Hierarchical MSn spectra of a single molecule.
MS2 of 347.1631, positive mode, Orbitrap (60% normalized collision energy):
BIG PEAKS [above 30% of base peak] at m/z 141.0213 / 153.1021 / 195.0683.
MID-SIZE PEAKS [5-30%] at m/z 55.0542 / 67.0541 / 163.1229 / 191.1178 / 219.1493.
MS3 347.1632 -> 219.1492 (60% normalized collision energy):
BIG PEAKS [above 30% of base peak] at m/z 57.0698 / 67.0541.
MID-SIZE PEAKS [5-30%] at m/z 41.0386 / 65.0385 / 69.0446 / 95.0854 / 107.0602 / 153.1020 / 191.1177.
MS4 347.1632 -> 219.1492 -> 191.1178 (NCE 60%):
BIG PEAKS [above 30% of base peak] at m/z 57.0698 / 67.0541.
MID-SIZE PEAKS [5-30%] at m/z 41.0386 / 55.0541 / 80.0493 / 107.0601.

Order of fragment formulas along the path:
C18H24ClN4O+ -(C5H5ClN2)-> C13H19N2O+ -(C2H4)-> C11H15N2O+
ADDUCT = [M+H]+
FORMULA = C18H23ClN4O
SMILES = CC(C)(C)c1ccc(=O)n(C2CCN(c3ccncc3Cl)CC2)n1
